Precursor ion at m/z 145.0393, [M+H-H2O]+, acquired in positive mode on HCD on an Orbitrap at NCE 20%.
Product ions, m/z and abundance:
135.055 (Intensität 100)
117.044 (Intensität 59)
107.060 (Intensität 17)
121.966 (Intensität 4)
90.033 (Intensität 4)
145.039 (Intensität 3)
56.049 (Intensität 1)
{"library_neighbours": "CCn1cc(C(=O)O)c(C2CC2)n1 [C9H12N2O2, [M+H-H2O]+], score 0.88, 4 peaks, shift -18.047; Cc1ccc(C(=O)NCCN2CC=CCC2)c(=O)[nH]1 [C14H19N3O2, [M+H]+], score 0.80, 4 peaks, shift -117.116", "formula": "C8H6N2O2", "precursor_ion": "C8H5N2O+"}
